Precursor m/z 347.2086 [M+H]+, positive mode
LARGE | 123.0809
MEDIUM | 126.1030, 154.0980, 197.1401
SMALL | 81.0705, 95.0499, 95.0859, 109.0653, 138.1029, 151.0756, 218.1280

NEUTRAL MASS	346.2005
FORMULA	C18H26N4O3
FRAGMENTS	197.1401 C9H17N4O+; 154.0980 C7H12N3O+; 123.0809 C8H11O+
GROUPS	amide, morpholine, furan
SMILES	Cc1cc(C(C)C(=O)N2CCOC(c3nc(C(C)C)n[nH]3)C2)c(C)o1
INSTRUMENT	Bruker timsTOF Pro 2
COLLISION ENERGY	40 eV
CCS	182.0
